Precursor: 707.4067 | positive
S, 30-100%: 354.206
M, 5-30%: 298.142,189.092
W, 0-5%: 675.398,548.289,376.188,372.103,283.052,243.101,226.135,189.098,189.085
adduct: [2M+H]+
formula: C22H27NO3
smiles: C(=O)(Nc1cc(C(C)(C)C)ccc1O)c1cccc(C2CCCOC2)c1
instrument: Bruker timsTOF Pro 2
collision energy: 20/40/60 eV combined
ccs: 255.4
